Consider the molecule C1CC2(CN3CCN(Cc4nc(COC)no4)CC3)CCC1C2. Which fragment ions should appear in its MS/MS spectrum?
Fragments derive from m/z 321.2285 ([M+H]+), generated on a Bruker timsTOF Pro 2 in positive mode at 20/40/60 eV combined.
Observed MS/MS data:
(70.0660,25) (C4H8N+), (81.0706,31) (C6H9+), (98.0846,43) (C5H10N2+), (109.1019,126) (C8H13+), (164.1440,123) (C11H18N+), (207.1863,1000) (C13H23N2+), (321.2290,742) (C17H29N4O2+)
Collision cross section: 177.0
